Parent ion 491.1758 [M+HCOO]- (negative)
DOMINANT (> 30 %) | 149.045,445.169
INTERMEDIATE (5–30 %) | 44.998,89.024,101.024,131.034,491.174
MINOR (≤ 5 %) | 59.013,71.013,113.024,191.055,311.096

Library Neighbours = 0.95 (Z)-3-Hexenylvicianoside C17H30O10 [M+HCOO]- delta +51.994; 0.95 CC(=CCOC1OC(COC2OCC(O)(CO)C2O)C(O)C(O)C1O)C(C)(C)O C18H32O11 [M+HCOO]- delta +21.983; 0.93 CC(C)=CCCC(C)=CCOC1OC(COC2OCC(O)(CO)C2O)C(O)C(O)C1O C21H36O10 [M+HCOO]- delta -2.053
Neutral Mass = 446.1788
Candidate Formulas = C19H25F3N4O5 (-0.2 ppm), C22H27FN4O3S (-2.7 ppm), C20H30O11 (-2.7 ppm), C15H33ClFN6O2PS (-4.5 ppm); 102 CHNOPSFCl formulas within 5 ppm
Formula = C20H30O11
Fragments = 445.169 C20H29O11-; 149.045 C5H9O5-; 89.024 C3H5O3-
Np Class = Shikimates and Phenylpropanoids / Phenylethanoids (C6-C2)
Groups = alcohol, methoxy, glycoside, benzene ring
Smiles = C1(OCC2OC(OCCc3ccc(OC)cc3)C(O)C(O)C2O)OCC(O)C(O)C1O
Name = 2-(4-methoxyphenyl)ethyl 6-O-a-L-arabinopyranosyl-b-D-glucopyranoside
Instrument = Orbitrap ID-X
Collision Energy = NCE 15%
